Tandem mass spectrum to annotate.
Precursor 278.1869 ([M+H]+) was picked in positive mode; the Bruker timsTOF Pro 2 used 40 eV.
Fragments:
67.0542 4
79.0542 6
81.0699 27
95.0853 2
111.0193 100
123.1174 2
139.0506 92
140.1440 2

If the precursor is [M+H]+, then M = 278.1869 - 1.0073 = 277.1796 Da.
Mass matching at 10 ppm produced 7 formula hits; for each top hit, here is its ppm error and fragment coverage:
C15H23N3O2 +2.2 ppm, 100%
C13H28NO3P -3.8 ppm, 97%
C14H28ClNO2 -4.4 ppm, 82%
Rather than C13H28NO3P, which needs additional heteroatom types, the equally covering C15H23N3O2 is selected (+2.2 ppm, RDBE 6).
Major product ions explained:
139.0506 C6H7N2O2+, loss of C9H17N
111.0193 C4H3N2O2+, loss of C11H21N
81.0699 C6H9+, loss of C9H15N3O2
79.0542 C6H7+, loss of C9H17N3O2
67.0542 C5H7+, loss of C10H17N3O2
Structural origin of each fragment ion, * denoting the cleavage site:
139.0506 *C(=O)c1cc(OCC)[nH]n1
111.0193 *Oc1cc(C(*)=O)n[nH]1
81.0699 *C1(*)CCCCC1
79.0542 *C1(*)CCCCC1
Spectrum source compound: CCOc1cc(C(=O)N2CCCC23CCCCC3)n[nH]1, C15H23N3O2.
